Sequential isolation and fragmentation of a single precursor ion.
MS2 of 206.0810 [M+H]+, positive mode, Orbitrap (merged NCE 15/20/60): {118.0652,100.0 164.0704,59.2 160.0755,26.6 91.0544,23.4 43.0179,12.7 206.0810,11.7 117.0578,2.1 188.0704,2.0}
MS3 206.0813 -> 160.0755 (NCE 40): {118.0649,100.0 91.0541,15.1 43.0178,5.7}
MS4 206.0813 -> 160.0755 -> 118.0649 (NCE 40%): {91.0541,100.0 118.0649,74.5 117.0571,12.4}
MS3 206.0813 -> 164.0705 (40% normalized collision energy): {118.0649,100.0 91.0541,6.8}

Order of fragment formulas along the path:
C11H12NO3+ -(CH2O2)-> C10H10NO+ -(C2H2O)-> C8H8N+
C11H12NO3+ -(C2H2O)-> C9H10NO2+
1. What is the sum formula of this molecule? C11H11NO3
2. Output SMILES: CC(=O)N1c2ccccc2CC1C(=O)O
